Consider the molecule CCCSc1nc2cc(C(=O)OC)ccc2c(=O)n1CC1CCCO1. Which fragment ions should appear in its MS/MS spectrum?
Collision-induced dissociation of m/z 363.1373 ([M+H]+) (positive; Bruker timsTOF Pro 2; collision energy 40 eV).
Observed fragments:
peak 67.0544 I=2, peak 85.0649 I=8, peak 178.0508 I=2, peak 220.0070 I=70, peak 222.0057 I=5, peak 237.0335 I=100, peak 239.0312 I=7, peak 279.0801 I=10, peak 321.0909 I=4
